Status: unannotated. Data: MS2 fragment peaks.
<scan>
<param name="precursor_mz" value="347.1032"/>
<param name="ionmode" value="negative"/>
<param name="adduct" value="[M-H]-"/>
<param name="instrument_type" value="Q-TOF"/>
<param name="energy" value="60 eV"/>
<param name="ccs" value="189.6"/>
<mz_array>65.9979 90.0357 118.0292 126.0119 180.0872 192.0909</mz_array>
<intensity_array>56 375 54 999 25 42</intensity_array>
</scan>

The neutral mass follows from [M-H]- as 347.1032 + 1.0073 = 348.1105 Da.
The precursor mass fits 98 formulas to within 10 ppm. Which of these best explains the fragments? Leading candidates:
C12H20N4O6S +0.3 ppm, 100%
C10H14F2N8O4 -0.4 ppm, 100%
C15H17ClN6O2 +0.9 ppm, 100%
C14H17N6O3P +1.4 ppm, 100%
C10H18Cl2N10 +3.4 ppm, 100%
The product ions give C15H17ClN6O2 and C10H18Cl2N10 the same support; formula: C15H17ClN6O2 (+0.9 ppm, RDBE 10).
Observed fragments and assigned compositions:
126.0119 C6H5ClN-, loss of C9H11N5O2
118.0292 C7H4NO-, loss of C8H12ClN5O
90.0357 C6H4N-, loss of C9H12ClN5O2
65.9979 C3NO-, loss of C12H16ClN5O
Result: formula C15H17ClN6O2, SMILES C1CN(C(=O)c2c[nH]nn2)CCN1CC(=O)Nc1ccccc1Cl
